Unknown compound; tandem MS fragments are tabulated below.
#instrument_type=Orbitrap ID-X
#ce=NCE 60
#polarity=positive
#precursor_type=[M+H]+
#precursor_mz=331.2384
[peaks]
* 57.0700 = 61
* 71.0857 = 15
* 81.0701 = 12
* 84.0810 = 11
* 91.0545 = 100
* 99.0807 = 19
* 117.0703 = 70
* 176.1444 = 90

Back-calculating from [M+H]+, 331.2384 - 1.0073 yields a neutral mass of 330.2311 Da.
Got 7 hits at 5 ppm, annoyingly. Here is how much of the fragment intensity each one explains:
C13H30N8S -0.9 ppm, 53%
C20H30N2O2 +1.2 ppm, 76%
C17H31FN2O3 -2.3 ppm, 55%
C10H28F2N8O2 +2.4 ppm, 44%
C18H35O3P -3.8 ppm, 28%
Formula C20H30N2O2 matches the most product ion signal (+1.2 ppm, 7 rings plus double bonds).
Assign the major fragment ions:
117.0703 C9H9+, loss of C11H22N2O2
99.0807 C6H11O+, loss of C14H20N2O
91.0545 C7H7+, loss of C13H24N2O2; benzyl/tropylium
84.0810 C5H10N+, loss of C15H21NO2
81.0701 C6H9+, loss of C14H22N2O2
71.0857 C5H11+, loss of C15H20N2O2
57.0700 C4H9+, loss of C16H22N2O2; butyl cation
Which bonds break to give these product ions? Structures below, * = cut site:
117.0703 *C(*)CCc1ccccc1
99.0807 *C(=O)CC(C)(C)C
91.0545 *Cc1ccccc1
84.0810 *CC1CCCN1*
The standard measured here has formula C20H30N2O2 and structure CC(C)(C)CC(=O)NCC(=O)N1CCCC1CCc1ccccc1.
